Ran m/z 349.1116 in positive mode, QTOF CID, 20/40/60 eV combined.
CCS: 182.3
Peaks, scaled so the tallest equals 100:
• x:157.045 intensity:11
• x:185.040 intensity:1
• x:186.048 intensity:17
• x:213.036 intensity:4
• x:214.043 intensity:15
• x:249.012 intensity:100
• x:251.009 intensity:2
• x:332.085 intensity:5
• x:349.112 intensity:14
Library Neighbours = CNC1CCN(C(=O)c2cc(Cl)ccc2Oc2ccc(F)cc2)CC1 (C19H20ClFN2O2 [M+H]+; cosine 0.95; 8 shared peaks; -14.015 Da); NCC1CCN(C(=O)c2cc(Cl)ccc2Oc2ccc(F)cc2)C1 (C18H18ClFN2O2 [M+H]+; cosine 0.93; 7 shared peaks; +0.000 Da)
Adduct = [M+H]+
Candidate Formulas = C18H18ClFN2O2 (+0.7 ppm), C10H16N6O8 (+3.9 ppm), C24H13FN2 (-5.6 ppm), C13H21ClN4O3S (+5.8 ppm); 95 CHNOPSFCl formulas within 10 ppm
Formula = C18H18ClFN2O2
Fragments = 332.085 C18H16ClFNO2+, 249.012 C13H7ClFO2+, 213.036 C13H6FO2+, 157.045 C11H6F+
Smiles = NC1CCN(C(=O)c2cc(Cl)ccc2Oc2ccc(F)cc2)CC1
